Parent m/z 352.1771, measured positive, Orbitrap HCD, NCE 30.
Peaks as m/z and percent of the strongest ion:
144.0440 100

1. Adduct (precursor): [M+H]+
2. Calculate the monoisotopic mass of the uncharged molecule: 351.1695
3. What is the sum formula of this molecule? C19H21N5O2
4. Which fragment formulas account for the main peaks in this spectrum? 144.0440 C9H6NO+
5. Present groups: amide, benzene ring, indole, pyrrolidine
6. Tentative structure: CN(C)c1cncc(OC2CCN(C(=O)c3ccc4[nH]ccc4c3)C2)n1
